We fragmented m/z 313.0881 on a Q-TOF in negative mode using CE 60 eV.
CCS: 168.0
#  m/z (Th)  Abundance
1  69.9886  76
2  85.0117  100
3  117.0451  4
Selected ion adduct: [M-H]-. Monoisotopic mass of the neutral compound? 314.0950. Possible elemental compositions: C12H23ClO5S (-0.3 ppm), C14H14N6OS (+1.3 ppm), C19H11FN4 (-4.5 ppm), C16H23ClS2 (+7.7 ppm), C11H24ClN2O2PS (-9.8 ppm); 60 CHNOPSFCl formulas within 10 ppm. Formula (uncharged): C14H14N6OS. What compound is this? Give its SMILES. CCc1nnsc1C(=O)NCc1nncn1-c1ccccc1. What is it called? 4-ethyl-N-[(4-phenyl-4H-1,2,4-triazol-3-yl)methyl]-1,2,3-thiadiazole-5-carboxamide.
